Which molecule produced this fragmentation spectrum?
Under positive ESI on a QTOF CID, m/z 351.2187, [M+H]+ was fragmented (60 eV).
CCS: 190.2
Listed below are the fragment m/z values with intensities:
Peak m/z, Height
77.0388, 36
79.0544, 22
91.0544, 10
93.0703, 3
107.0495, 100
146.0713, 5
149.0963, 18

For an [M+H]+ ion, the uncharged species has mass 351.2187 - 1.0073 = 350.2114 Da.
27 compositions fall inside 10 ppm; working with C21H26N4O (+2.2 ppm; RDBE 11).
MS2 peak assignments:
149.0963 C10H13O+, loss of C11H14N4
107.0495 C7H7O+, loss of C14H20N4
91.0544 C7H7+, loss of C14H20N4O; benzyl/tropylium
79.0544 C6H7+, loss of C15H20N4O
77.0388 C6H5+, loss of C15H22N4O; phenyl
Interpreted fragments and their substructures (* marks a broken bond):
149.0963 *Cc1cccc(OCCC)c1
91.0544 *Cc1cccc(*)c1
79.0544 *c1cccc(*)c1
77.0388 *c1cccc(*)c1
The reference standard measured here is 1-[(3-propoxyphenyl)methyl]-3-{[1,2,4]triazolo[4,3-a]pyridin-3-yl}piperidine, C21H26N4O, CCCOc1cccc(CN2CCCC(c3nnc4ccccn34)C2)c1.
